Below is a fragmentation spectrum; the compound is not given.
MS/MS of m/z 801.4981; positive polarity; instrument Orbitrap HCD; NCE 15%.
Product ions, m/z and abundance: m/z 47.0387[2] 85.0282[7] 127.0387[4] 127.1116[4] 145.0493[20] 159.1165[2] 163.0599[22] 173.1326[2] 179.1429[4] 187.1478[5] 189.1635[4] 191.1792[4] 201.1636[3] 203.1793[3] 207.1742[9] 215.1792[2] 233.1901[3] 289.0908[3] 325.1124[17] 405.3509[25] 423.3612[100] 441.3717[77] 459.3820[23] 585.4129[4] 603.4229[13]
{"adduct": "[M+H]+", "neutral_mass": "800.4922", "precursor_ion": "C42H73O14+", "fragments": "603.4229 C36H59O7+; 459.3820 C30H51O3+; 441.3717 C30H49O2+; 423.3612 C30H47O+; 405.3509 C30H45+; 325.1124 C12H21O10+; 163.0599 C6H11O5+; 145.0493 C6H9O4+", "formula": "C42H72O14", "rdbe": "7", "class": "Lipids and lipid-like molecules > Steroids and steroid derivatives", "groups": "alcohol; glycoside; steroid-type tetracycle", "name": "Mogroside IIA1", "smiles": "CC(CCC(OC1OC(COC2OC(CO)C(O)C(O)C2O)C(O)C(O)C1O)C(C)(C)O)C1CCC2(C)C3CC=C4C(CCC(O)C4(C)C)C3(C)C(O)CC12C"}
